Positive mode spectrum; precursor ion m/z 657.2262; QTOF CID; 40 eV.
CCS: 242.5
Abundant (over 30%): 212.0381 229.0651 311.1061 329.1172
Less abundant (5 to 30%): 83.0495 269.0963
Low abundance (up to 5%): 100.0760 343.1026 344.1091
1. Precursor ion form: [2M+H]+
2. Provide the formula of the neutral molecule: C14H20N2O5S
3. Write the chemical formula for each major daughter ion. 311.1061 C14H19N2O4S+; 212.0381 C9H10NO3S+; 83.0495 C5H7O+
4. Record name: 3-{[4-(dimethylsulfamoyl)phenyl]formamido}-3-methylbutanoic acid
5. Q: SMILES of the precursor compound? CN(C)S(=O)(=O)c1ccc(C(=O)NC(C)(C)CC(=O)O)cc1
